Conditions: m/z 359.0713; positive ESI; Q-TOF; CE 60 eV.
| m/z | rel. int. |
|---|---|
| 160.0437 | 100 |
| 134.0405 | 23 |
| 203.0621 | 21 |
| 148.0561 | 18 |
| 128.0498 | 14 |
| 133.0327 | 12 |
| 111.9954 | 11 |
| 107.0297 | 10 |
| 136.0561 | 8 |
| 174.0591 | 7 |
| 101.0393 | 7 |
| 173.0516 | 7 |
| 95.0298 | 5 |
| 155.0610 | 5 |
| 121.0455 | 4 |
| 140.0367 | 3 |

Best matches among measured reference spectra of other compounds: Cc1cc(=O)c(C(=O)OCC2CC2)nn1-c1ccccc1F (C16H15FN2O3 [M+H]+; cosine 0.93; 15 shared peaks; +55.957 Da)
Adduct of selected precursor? [M+H]+
Formula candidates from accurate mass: C16H19ClO5S (-0.4 ppm), C17H12ClFN4O2 (+2.1 ppm), C13H14N2O10 (-2.3 ppm); 151 CHNOPSFCl formulas within 10 ppm
Assigned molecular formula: C17H12ClFN4O2
2D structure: Cc1cc(=O)c(C(=O)Nc2ccc(Cl)cn2)nn1-c1ccccc1F
